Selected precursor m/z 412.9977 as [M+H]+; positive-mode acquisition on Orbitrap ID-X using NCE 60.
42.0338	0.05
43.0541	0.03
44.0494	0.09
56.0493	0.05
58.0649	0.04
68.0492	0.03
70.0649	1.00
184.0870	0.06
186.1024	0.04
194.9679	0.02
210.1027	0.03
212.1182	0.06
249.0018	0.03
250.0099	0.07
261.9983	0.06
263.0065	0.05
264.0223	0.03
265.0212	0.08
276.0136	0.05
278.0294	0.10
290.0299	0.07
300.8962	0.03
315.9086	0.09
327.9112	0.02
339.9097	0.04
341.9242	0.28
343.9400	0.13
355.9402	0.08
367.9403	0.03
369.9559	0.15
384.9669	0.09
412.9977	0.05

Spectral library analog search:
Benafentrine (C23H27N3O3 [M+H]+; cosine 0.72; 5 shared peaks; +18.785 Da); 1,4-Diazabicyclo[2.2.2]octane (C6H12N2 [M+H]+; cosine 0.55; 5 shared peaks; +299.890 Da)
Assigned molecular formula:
C15H18Br2N4
What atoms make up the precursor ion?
C15H19Br2N4+
In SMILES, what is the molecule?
Cc1c(Br)c(Br)c2c3c1nc(N1CCNCC1)n3CCC2
